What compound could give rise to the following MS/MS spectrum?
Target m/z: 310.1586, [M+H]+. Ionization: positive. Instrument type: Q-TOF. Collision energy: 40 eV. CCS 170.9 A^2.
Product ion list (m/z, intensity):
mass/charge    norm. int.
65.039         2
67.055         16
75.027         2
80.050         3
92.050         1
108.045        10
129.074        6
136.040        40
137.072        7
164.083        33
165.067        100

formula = C15H23N3O2S
smiles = CCSC1CCC(NC(=O)c2c(C)c(C)nn(C)c2=O)C1
